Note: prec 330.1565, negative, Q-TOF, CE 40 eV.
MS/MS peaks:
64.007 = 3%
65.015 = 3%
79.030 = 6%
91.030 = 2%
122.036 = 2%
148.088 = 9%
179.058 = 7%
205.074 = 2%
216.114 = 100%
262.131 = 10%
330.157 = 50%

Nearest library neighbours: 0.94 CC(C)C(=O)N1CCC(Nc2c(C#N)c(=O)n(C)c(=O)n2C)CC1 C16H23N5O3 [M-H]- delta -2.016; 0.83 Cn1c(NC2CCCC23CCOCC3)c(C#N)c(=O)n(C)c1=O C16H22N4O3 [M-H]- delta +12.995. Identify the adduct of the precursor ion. [M-H]-. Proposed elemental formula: C16H21N5O3. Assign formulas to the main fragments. 262.131 C12H16N5O2-; 179.058 C7H7N4O2-; 148.088 C8H10N3-. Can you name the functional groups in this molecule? amide; nitrile; piperidine; pyrimidine. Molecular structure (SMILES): Cn1c(NC2CCN(C(=O)C3CC3)CC2)c(C#N)c(=O)n(C)c1=O.
